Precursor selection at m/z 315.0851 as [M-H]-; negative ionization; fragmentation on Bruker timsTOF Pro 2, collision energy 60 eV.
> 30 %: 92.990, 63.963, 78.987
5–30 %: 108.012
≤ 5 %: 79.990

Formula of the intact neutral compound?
C13H20N2O3S2
Structure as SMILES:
CNS(=O)(=O)CC(=O)NCc1cc2c(s1)CCCCC2
